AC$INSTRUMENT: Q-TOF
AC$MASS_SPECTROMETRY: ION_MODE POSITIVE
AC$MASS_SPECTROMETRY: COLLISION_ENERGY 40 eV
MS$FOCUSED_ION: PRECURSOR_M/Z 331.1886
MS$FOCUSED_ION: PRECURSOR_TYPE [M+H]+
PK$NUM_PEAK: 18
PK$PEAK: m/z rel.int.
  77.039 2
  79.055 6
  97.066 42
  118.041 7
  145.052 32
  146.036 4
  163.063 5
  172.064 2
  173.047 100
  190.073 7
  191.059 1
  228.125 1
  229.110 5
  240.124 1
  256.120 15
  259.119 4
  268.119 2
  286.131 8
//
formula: C16H22N6O2
smiles: CN(C)C1(CNC(=O)c2ccnc(-n3cncn3)c2)CCOCC1
name: N-{[4-(dimethylamino)oxan-4-yl]methyl}-2-(1H-1,2,4-triazol-1-yl)pyridine-4-carboxamide
